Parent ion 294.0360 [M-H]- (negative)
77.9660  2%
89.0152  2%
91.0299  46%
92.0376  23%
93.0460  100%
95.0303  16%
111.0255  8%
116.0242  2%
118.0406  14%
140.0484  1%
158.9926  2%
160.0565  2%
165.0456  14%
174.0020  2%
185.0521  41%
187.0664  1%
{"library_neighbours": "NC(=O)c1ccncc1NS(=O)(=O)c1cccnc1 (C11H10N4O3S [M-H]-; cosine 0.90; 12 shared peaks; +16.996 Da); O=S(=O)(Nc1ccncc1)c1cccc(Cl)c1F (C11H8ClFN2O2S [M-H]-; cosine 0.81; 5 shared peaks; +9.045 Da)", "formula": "C12H10FN3O3S", "fragments": "118.0406 C6H4N3-; 95.0303 C6H4F-; 93.0460 C5H5N2-; 92.0376 C5H4N2-; 91.0299 C5H3N2-", "smiles": "NC(=O)c1ccncc1NS(=O)(=O)c1ccc(F)cc1", "instrument": "Bruker timsTOF Pro 2", "collision_energy": "60 eV", "ccs": "158.3"}
